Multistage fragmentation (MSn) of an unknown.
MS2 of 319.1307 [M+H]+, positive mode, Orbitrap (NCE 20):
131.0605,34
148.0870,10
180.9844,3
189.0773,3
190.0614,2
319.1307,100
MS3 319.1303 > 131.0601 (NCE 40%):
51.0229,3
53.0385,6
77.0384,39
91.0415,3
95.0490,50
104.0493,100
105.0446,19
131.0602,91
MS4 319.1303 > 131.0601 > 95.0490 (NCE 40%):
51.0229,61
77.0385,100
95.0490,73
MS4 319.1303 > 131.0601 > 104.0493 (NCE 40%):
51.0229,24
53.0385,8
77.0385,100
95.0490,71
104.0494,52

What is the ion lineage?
C17H15N6O+ -(C9H8N4O)-> C8H7N2+ -(CHN)-> C7H6N+
Question: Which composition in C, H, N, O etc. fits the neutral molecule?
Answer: C17H14N6O
Question: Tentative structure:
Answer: [nH]1c(CNC(=O)c2cc(-c3ccncc3)n[nH]2)nc2ccccc12
